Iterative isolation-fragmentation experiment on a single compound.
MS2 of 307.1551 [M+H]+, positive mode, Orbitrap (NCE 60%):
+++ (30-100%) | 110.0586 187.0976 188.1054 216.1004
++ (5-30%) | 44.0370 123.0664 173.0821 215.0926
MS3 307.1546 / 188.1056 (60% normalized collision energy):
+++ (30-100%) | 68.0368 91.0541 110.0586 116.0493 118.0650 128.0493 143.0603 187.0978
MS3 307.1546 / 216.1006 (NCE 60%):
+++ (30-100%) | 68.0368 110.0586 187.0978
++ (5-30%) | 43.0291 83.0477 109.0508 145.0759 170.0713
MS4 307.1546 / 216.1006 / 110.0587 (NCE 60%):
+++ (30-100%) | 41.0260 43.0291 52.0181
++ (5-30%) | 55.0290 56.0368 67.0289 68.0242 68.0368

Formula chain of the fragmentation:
C18H19N4O+, minus C8H7O gives C10H12N4+
C18H19N4O+, minus C7H7 gives C11H12N4O+, minus C7H6O gives C4H6N4+
{"formula": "C18H18N4O", "smiles": "Nc1ncc(Cc2ccc(OCc3ccccc3)cc2)c(N)n1"}
